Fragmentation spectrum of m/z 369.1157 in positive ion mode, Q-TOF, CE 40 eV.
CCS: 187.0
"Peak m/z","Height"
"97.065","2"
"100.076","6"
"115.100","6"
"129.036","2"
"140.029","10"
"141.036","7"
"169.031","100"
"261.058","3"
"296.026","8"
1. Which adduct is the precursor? [M+H]+
2. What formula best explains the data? C16H21ClN4O2S
3. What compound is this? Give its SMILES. CCN(CC)C(=O)CSc1nnc(COc2ccccc2Cl)n1C
